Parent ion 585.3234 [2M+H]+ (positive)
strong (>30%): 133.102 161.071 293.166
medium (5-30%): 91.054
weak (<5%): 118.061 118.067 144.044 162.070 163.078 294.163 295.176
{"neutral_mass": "292.1576", "formula": "C19H20N2O", "fragments": "293.166 C19H21N2O+, 161.071 C9H9N2O+, 133.102 C10H13+", "smiles": "CC(C)C(NC(=O)c1c[nH]c2ccccc12)c1ccccc1", "instrument": "Bruker timsTOF Pro 2", "collision_energy": "40 eV", "ccs": "237.4"}
